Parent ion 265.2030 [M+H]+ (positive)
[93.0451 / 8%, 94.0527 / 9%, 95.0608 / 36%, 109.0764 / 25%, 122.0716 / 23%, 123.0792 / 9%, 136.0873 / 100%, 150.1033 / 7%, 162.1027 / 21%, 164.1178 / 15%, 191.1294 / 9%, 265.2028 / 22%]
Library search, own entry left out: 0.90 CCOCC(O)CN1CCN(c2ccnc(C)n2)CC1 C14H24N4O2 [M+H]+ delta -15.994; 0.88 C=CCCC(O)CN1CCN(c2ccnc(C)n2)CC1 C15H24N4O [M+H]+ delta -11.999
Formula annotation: C14H24N4O
Best-matching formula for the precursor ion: C14H25N4O+
What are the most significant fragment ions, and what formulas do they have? 164.1178 C9H14N3+, 162.1027 C9H12N3+, 136.0873 C7H10N3+, 122.0716 C6H8N3+, 95.0608 C5H7N2+
Which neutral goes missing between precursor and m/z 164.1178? C5H11NO
Which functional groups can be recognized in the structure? methoxy, tertiary amine, piperazine, pyrimidine
Identify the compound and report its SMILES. CCC(CN1CCN(c2ccnc(C)n2)CC1)OC
Instrument: Bruker timsTOF Pro 2
Energy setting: 40 eV
CCS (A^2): 169.4
